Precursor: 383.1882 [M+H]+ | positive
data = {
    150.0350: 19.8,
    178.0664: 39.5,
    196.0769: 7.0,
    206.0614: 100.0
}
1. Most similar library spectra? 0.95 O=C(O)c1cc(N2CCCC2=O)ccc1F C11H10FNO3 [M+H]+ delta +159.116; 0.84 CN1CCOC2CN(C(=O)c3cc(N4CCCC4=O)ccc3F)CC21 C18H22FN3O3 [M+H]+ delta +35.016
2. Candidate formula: C21H23FN4O2
3. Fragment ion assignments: 206.0614 C11H9FNO2+, 178.0664 C10H9FNO+, 150.0350 C8H5FNO+
4. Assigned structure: Cc1ccncc1N1CCN(C(=O)c2cc(N3CCCC3=O)ccc2F)CC1
5. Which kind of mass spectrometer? Orbitrap ID-X
6. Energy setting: NCE 60%
